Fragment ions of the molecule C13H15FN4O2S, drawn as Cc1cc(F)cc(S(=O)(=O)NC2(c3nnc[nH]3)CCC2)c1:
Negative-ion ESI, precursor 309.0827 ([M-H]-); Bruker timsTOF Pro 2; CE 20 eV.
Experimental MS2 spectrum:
>30%	188.019
5-30%	120.057	281.052	309.083
Collision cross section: 165.8
